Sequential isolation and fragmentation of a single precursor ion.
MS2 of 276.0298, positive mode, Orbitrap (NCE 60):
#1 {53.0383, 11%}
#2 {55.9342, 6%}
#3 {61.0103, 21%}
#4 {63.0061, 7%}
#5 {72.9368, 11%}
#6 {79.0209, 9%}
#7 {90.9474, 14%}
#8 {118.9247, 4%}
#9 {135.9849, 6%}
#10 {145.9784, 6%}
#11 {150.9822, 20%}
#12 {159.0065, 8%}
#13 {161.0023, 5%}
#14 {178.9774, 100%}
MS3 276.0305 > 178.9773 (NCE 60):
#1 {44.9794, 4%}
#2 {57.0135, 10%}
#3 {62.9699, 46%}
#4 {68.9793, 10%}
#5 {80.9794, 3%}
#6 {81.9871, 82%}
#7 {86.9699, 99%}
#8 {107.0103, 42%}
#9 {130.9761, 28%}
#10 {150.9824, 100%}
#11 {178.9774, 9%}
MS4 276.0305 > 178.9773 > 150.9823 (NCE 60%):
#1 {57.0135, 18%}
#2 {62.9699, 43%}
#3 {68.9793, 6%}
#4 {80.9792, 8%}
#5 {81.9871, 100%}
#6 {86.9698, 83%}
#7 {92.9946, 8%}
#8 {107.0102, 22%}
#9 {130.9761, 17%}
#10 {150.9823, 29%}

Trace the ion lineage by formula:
C11H9F3NO2S+ -(C5H7NO)-> C6H2F3OS+ -(CO)-> C5H2F3S+
ADDUCT	[M+H-H2O]+
FORMULA	C11H10F3NO3S
SMILES	O=C(NCC1(C(=O)O)CC1)c1cscc1C(F)(F)F
